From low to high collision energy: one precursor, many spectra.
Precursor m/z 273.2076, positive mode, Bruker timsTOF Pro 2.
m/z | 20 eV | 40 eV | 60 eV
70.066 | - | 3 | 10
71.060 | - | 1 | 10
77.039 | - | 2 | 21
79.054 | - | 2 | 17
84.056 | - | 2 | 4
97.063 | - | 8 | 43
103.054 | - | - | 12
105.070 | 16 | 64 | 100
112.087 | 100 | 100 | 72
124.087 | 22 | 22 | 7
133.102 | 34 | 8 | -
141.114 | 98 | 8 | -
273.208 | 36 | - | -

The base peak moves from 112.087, C5H10N3+, at the lowest energy to 105.070, C8H9+, at the highest.
ADDUCT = [M+H]+
FRAGMENTS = 141.114 C6H13N4+; 133.102 C10H13+; 124.087 C6H10N3+; 112.087 C5H10N3+; 105.070 C8H9+; 103.054 C8H7+; 97.063 C4H7N3+; 79.054 C6H7+
FORMULA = C16H24N4
SMILES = CCc1nnc(CNC(CC)c2ccc(C)cc2)n1C
